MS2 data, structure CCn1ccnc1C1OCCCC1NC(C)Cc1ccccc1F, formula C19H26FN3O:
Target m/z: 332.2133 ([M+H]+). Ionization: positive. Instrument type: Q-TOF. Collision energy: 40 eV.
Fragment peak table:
179.119 ... 100%
109.077 ... 57%
109.046 ... 32%
151.088 ... 28%
81.045 ... 9%
149.108 ... 9%
137.073 ... 9%
111.092 ... 7%
151.124 ... 7%
82.053 ... 6%
123.092 ... 6%
161.108 ... 5%
164.119 ... 3%
97.077 ... 2%
206.134 ... 2%
123.056 ... 2%
CCS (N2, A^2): 175.2
